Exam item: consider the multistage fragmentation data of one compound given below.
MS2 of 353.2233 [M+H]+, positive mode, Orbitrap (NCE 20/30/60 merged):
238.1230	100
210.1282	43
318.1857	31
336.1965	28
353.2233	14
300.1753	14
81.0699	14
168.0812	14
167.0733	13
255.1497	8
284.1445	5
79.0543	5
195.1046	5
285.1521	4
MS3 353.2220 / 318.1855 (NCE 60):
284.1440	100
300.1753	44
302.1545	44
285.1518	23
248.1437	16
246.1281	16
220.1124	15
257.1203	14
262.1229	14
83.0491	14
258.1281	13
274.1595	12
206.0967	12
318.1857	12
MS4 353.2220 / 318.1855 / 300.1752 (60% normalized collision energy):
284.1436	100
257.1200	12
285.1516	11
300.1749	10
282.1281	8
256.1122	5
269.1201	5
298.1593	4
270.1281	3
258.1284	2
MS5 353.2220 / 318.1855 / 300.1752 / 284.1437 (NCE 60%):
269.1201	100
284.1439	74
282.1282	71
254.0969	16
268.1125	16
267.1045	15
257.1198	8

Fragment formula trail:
C22H29N2O2+, minus H5NO gives C22H24NO+, minus H2O gives C22H22N+, minus CH4 gives C21H18N+
{"formula": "C22H28N2O2", "smiles": "CC(C)c1ccc(-c2ccc(NC3CCC(O)CC3)c(C(N)=O)c2)cc1", "name": "Grp94 Inhibitor-1"}
